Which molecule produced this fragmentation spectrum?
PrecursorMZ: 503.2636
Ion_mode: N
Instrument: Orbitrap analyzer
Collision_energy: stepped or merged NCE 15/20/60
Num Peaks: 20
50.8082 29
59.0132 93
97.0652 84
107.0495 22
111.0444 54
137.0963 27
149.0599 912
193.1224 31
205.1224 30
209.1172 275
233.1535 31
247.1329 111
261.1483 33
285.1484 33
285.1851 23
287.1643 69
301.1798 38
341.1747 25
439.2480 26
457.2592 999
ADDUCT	[M+HCOO]-
NEUTRAL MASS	458.2668
FRAGMENTS	457.2592 C27H37O6-; 287.1643 C18H23O3-; 247.1329 C15H19O3-; 209.1172 C12H17O3-; 149.0599 C9H9O2-; 111.0444 C6H7O2-; 97.0652 C6H9O-; 59.0132 C2H3O2-
FORMULA	C27H38O6
RDBE	9
CLASS	Prenol lipids
NP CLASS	Terpenoids; Triterpenoids; Lanostane, Tirucallane and Euphane triterpenoids
SMILES	CC(CCC(=O)O)C1CC(=O)C2(C)C3=C(C(=O)CC12C)C1(C)CCC(=O)C(C)(C)C1CC3O
NAME	lucidenic acid A
MAIN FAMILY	Ganodermataceae
